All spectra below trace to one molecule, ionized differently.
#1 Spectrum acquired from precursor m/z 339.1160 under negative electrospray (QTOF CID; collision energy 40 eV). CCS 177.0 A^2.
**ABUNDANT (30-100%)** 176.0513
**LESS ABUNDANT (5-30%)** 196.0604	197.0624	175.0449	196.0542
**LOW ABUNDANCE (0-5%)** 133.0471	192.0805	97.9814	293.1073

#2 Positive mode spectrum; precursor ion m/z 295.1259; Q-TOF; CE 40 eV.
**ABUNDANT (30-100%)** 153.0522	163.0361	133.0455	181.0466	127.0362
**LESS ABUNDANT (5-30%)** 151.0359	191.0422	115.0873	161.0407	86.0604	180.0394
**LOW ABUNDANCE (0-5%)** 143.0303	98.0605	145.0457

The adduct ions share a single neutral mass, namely 294.1178 from 339.1160 as [M+HCOO]-, 294.1186 from 295.1259 as [M+H]+.
Formula: C15H16F2N2O2
Fragments: from the [M+HCOO]- precursor, 176.0513 C10H7FNO-
Smiles: CC1(C(N)=O)CN(C(=O)C2CC2c2ccc(F)cc2F)C1
